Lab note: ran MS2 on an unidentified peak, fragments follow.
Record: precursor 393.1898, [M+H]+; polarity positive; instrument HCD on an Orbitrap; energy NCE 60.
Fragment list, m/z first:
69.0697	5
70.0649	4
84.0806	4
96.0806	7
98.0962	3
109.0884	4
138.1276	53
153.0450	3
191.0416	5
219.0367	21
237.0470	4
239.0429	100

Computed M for [M+H]+: 393.1898 - 1.0073 = 392.1825
Considering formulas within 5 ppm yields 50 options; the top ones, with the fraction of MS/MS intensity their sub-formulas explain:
C15H29N4O6P +0.1 ppm, 97%
C20H23F3N4O +0.3 ppm, 98%
C22H27ClF2N2 -1.4 ppm, 98%
C14H25FN6O6 +1.4 ppm, 97%
Explained-intensity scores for C20H23F3N4O and C22H27ClF2N2 are indistinguishable; the molecular formula is C20H23F3N4O (+0.3 ppm, RDBE 10).
Diagnostic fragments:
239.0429 C11H6F3N2O+, loss of C9H18N2
219.0367 C11H5F2N2O+, loss of C9H19FN2
138.1276 C9H16N+, loss of C11H8F3N3O
96.0806 C6H10N+, loss of C14H14F3N3O
69.0697 C5H9+, loss of C15H15F3N4O
Fragment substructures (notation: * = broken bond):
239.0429 *C(=O)c1cnn(-c2ccccc2)c1C(F)(F)F
138.1276 *CC1CCN(C2CC2)CC1
ID: O=C(NCC1CCN(C2CC2)CC1)c1cnn(-c2ccccc2)c1C(F)(F)F  FORMULA: C20H23F3N4O
